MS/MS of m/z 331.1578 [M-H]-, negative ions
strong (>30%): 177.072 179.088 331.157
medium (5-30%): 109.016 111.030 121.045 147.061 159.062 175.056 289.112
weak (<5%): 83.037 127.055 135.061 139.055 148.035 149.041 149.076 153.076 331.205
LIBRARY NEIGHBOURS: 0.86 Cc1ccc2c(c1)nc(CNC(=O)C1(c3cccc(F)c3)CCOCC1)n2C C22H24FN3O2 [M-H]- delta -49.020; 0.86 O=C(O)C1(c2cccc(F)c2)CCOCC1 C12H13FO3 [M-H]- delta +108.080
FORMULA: C17H21FN4O2
PRECURSOR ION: C17H20FN4O2-
FRAGMENTS: 289.112 C14H14FN4O2-; 179.088 C11H12FO-; 177.072 C11H10FO-; 159.062 C11H8F-; 147.061 C10H8F-; 121.045 C8H6F-; 111.030 C3H3N4O-; 109.016 C3HN4O-
NEUTRAL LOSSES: C3H6 (propene) to 289.112
RDBE: 9
SMILES: CC(C)n1ncnc1NC(=O)C1(c2ccc(F)cc2)CCOCC1
NAME: 4-(4-fluorophenyl)-N-[1-(propan-2-yl)-1H-1,2,4-triazol-5-yl]oxane-4-carboxamide
INSTRUMENT: Bruker timsTOF Pro 2
COLLISION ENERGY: 40 eV
CCS: 174.9
